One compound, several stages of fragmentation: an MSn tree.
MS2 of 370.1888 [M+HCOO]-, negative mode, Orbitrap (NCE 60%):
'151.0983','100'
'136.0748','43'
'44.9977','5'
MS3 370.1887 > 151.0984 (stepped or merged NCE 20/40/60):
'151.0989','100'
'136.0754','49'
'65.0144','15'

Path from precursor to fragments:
C19H24N5O3- -(C12H13NO3)-> C7H11N4-
Write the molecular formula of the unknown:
C18H23N5O
Propose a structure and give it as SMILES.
Cc1cc(NC(=O)NC2Cc3ccccc3C2C)c(N(C)C)nn1
